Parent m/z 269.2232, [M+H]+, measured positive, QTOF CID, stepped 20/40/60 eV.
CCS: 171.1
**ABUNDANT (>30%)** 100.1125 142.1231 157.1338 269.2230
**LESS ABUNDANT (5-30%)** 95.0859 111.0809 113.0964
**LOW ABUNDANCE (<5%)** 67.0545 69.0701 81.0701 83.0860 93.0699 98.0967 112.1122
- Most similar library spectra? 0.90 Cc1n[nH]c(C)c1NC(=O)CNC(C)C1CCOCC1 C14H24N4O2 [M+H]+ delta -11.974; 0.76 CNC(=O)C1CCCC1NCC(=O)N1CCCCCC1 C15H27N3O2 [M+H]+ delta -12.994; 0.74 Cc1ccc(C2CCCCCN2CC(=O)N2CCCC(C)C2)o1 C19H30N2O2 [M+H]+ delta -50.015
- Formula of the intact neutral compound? C15H28N2O2
- Propose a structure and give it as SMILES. CC1CCN(C(=O)CNC(C)C2CCOCC2)CC1
